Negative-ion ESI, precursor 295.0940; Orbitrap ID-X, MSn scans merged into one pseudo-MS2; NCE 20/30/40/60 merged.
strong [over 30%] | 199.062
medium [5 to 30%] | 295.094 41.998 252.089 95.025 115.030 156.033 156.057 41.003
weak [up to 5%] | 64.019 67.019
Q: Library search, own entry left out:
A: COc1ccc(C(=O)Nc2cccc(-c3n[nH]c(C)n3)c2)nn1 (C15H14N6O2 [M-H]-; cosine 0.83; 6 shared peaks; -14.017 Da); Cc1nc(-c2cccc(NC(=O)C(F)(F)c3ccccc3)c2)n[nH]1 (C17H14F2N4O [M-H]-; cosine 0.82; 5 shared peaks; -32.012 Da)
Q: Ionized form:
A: [M-H]-
Q: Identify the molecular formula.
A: C14H12N6O2
Q: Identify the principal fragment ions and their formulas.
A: 199.062 C10H7N4O-, 156.057 C9H6N3-, 95.025 C4H3N2O-, 41.998 CNO-
Q: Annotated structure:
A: Cc1nc(-c2cccc(NC(=O)c3ccc(=O)[nH]n3)c2)n[nH]1
Q: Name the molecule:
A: N-[3-(5-methyl-1H-1,2,4-triazol-3-yl)phenyl]-6-oxo-1,6-dihydropyridazine-3-carboxamide
